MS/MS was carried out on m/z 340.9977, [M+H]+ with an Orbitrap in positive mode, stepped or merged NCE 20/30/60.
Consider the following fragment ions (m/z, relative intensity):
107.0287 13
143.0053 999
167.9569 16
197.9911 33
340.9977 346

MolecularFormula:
C14H10ClFN2OS2
Molecular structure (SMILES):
Cn1c(SCc2c(F)cccc2Cl)nc2ccsc2c1=O
